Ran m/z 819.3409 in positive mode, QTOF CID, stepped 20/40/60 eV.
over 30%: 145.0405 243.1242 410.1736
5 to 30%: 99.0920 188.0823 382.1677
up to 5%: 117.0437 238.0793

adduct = [2M+H]+
formula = C20H20FN7O2
precursor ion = C40H41F2N14O4+
fragments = 410.1736 C20H21FN7O2+, 188.0823 C10H10N3O+, 99.0920 C5H11N2+
smiles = O=C(CN1CCN(C(=O)c2cccc(-n3cnnn3)c2)CC1)Nc1cccc(F)c1
